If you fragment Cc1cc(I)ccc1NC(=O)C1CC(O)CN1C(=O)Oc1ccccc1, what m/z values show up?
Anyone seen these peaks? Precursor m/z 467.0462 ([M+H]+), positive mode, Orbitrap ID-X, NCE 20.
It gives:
strong (>30%): 206.081
medium (5-30%): 86.060 373.004
weak (<5%): 234.076 188.071
